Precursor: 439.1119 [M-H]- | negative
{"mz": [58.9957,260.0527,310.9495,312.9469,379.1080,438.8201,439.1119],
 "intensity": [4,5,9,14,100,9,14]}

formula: C18H24N4O5S2
smiles: CCn1cc(C(=O)Nc2cc(OC)cc(OC)c2)c(S(=O)(=O)N2CCSCC2)n1
name: N-(3,5-DIMETHOXYPHENYL)-1-ETHYL-3-(THIOMORPHOLINE-4-SULFONYL)-1H-PYRAZOLE-4-CARBOXAMIDE
instrument: Orbitrap ID-X
collision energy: NCE 20
